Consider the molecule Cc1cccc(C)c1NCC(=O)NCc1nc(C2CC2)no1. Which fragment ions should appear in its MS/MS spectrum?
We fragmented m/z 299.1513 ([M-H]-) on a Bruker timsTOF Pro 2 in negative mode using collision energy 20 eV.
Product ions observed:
71.0260 2 C2H3N2O-
73.0402 4 C2H5N2O-
98.0124 6
99.0205 29
111.0190 6 C4H3N2O2-
130.0667 29 C9H8N-
132.0816 5 C9H10N-
161.1071 3 C10H13N2-
177.1029 31 C10H13N2O-
187.0868 2
189.1037 39 C11H13N2O-
214.0982 28
215.0821 11
232.1090 100
299.1525 41 C16H19N4O2-
